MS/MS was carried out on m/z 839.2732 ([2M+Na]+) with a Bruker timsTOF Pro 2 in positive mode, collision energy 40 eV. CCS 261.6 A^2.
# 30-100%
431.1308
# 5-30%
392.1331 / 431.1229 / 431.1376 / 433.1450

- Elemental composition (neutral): C19H19F3N4O3
